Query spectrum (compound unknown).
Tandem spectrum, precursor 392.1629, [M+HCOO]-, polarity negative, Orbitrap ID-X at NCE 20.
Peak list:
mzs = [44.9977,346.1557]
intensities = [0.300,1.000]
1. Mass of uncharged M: 347.1645
2. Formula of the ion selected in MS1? C19H23FN3O5-
3. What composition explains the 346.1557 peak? C18H21FN3O3-
4. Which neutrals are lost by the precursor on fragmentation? CH2O2 (formic acid from the adduct) to 346.1557
5. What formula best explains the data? C18H22FN3O3
6. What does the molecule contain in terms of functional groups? carboxylic acid, aniline nitrogen, benzene ring, pyridine, aryl fluoride
7. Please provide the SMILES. CCn1cc(C(=O)O)c(=O)c2c(N)c(F)c(NC3CCCCC3)cc21
